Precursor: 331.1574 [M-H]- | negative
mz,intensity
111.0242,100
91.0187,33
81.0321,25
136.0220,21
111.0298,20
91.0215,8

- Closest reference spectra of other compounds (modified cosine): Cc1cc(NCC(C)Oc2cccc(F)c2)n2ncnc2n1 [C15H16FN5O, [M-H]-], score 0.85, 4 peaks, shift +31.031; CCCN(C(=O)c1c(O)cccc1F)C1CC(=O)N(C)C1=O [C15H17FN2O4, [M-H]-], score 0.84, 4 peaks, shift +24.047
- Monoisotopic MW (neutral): 332.1649
- From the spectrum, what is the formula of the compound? C17H21FN4O2
- Note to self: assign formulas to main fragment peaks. 136.0220 C7H3FNO-; 111.0242 C9H3-; 91.0187 C6H3O-
- What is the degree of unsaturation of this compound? 9
- Write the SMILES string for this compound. CC(C)(C)n1cc(NC(=O)NC2CCOc3ccc(F)cc32)cn1
- Instrument: Bruker timsTOF Pro 2
- Collision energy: 60 eV
- Collision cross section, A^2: 189.6
